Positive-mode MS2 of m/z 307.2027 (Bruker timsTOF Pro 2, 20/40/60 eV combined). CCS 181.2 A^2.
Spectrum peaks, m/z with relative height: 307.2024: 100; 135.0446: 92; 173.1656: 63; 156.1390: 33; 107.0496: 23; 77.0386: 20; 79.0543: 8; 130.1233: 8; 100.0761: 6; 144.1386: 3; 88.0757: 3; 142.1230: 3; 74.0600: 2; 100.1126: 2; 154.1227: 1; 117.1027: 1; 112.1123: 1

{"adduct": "[M+H]+", "formula": "C17H26N2O3", "smiles": "Cc1ccc(O)c(C(=O)NCC2CN(CC(C)C)CCO2)c1"}
